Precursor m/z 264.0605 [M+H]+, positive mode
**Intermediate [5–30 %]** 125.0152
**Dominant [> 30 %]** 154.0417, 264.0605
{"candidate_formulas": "C7H13F3NO4P (-0.8 ppm), C14H14ClNS (-1.2 ppm), C11H9N3O5 (-3.8 ppm), C10H15FNO2PS (-4.9 ppm); 11 CHNOPSFCl formulas within 5 ppm", "formula": "C14H14ClNS", "fragments": "154.0417 C8H9ClN+, 125.0152 C7H6Cl+", "class": "Thienopyridines", "name": "ticlopidine", "smiles": "Clc1ccccc1CN1CCc2sccc2C1", "instrument": "Orbitrap ID-X", "collision_energy": "20% (normalized)"}
